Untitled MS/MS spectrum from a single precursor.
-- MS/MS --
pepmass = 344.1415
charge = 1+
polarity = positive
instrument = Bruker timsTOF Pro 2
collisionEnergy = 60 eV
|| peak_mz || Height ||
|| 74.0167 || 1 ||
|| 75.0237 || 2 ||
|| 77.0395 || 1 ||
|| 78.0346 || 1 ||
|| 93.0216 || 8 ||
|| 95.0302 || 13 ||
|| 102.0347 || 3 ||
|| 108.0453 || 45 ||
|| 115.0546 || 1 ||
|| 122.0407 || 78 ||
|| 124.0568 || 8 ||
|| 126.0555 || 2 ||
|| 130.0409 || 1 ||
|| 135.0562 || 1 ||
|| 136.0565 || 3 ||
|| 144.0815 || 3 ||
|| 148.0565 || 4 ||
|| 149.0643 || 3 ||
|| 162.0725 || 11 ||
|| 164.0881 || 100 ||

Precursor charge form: [M+H]+. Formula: C18H18FN3O3. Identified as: N-[1-(2-fluorophenyl)-2-oxopiperidin-3-yl]-4-methoxypyridine-2-carboxamide. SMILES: COc1ccnc(C(=O)NC2CCCN(c3ccccc3F)C2=O)c1.
